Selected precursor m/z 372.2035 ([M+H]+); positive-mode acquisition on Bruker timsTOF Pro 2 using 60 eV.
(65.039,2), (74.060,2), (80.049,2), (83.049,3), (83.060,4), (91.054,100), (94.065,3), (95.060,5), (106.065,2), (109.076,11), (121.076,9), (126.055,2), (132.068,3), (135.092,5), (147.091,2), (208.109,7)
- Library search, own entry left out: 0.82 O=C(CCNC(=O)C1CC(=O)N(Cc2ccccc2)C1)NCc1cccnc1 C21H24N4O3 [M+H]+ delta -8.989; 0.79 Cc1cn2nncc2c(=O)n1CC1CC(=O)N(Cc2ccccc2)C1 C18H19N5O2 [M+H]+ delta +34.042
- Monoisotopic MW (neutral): 371.1957
- Formula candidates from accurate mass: C19H25N5O3 (+1.3 ppm), C14H23F2N9O (-8.5 ppm), C24H25N3O (-9.5 ppm); 50 CHNOPSFCl formulas within 10 ppm
- Provide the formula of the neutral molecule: C19H25N5O3
- What's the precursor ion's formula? C19H26N5O3+
- Indicative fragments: 91.054 = benzyl/tropylium
- Deduced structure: C(NC(=O)NC1CCOC(c2ccnn2C)C1)C(=O)NCc1ccccc1
